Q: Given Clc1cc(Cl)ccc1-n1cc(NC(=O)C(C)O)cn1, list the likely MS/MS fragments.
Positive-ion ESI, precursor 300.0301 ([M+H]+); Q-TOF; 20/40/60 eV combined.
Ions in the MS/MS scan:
83.061   9, 85.040   8, 108.985   7 [C6H2Cl+], 131.061   11, 144.961   19 [C6H3Cl2+], 151.018   8, 165.022   13, 166.030   46, 171.972   33, 172.969   8, 173.987   12, 193.041   12, 228.009   36 [C9H8Cl2N3+], 254.025   33 [C11H10Cl2N3+], 256.004   75 [C10H8Cl2N3O+], 300.031   100 [C12H12Cl2N3O2+]
